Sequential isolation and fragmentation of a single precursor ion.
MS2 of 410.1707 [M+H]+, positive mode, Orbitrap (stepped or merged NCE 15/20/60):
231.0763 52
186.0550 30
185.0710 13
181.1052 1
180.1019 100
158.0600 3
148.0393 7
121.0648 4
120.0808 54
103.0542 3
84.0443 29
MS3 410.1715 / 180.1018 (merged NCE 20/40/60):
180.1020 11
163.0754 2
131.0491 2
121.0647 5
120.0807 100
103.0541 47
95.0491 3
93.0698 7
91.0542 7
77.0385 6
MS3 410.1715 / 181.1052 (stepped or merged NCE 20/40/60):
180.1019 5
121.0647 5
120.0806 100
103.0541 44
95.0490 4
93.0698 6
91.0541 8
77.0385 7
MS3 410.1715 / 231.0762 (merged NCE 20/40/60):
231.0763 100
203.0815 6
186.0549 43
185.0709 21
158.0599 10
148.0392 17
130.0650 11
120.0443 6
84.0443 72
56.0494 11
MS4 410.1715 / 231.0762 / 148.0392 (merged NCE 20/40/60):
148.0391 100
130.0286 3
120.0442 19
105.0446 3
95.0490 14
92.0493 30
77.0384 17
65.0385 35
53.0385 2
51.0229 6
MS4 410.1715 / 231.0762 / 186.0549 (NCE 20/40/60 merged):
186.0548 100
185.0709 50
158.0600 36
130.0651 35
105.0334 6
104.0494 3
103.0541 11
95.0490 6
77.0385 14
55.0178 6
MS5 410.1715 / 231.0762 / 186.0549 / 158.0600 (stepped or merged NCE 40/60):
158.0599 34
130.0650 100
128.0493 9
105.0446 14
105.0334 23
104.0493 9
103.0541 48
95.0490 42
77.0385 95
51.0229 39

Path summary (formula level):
C22H24N3O5+, minus C12H10N2O3 gives C10H14NO2+
C22H24N3O5+, minus C10H13NO2 gives C12H11N2O3+, minus C4H5NO gives C8H6NO2+
C22H24N3O5+, minus C10H13NO2 gives C12H11N2O3+, minus CH3NO gives C11H8NO2+, minus CO gives C10H8NO+
Which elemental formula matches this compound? C22H23N3O5. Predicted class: Amino acids, peptides, and analogues. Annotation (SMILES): COC(=O)C(Cc1ccccc1)NC(=O)CCC1NC(=O)c2ccccc2NC1=O.
